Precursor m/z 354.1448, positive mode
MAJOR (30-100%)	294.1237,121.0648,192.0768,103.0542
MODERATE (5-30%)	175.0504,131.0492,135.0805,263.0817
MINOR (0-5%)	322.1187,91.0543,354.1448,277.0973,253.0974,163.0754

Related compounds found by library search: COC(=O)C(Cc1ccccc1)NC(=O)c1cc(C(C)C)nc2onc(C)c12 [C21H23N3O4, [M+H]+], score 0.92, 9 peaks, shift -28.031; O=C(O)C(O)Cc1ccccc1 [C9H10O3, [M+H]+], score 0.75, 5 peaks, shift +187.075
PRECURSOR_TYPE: [M+H]+
Formulas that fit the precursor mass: C19H19N3O4 (-0.1 ppm), C20H15N7 (-3.9 ppm), C15H26F2NO2PS (-4.2 ppm); 35 CHNOPSFCl formulas within 5 ppm
What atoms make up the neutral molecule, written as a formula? C19H19N3O4
Are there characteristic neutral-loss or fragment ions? 91.0543 = benzyl/tropylium
Molecular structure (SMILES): COC(=O)C(Cc1ccccc1)NC(=O)c1cc(C)nc2onc(C)c12
Which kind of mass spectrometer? Orbitrap ID-X
Energy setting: NCE 30%
